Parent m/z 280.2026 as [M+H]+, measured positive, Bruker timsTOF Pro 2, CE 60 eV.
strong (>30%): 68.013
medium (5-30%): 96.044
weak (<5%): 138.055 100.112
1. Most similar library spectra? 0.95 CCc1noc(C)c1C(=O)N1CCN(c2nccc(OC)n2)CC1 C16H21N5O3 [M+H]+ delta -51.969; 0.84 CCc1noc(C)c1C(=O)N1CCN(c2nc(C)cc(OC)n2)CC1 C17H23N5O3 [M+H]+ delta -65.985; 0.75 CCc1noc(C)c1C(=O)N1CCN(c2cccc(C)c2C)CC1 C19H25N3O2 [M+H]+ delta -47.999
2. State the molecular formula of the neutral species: C15H25N3O2
3. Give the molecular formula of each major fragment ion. 96.044 C5H6NO+; 68.013 C3H2NO+
4. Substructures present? amide; tertiary amine
5. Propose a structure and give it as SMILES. CCCN1CCCN(C(=O)c2c(CC)noc2C)CC1
